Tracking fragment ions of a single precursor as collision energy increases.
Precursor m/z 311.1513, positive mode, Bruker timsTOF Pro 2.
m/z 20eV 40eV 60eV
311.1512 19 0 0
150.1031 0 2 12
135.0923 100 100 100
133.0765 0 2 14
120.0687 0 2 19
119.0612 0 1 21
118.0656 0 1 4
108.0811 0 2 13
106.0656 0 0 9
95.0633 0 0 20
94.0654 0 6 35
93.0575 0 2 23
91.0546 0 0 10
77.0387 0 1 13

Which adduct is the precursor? [M+H]+. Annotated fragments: 150.1031 C8H12N3+, 135.0923 C8H11N2+, 133.0765 C8H9N2+, 120.0687 C7H8N2+, 119.0612 C7H7N2+, 108.0811 C7H10N+, 94.0654 C6H8N+, 93.0575 C6H7N+. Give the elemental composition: C17H18N4O2. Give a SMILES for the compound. Cn1ncc2c1CCCC2NC(=O)COc1ccccc1C#N.
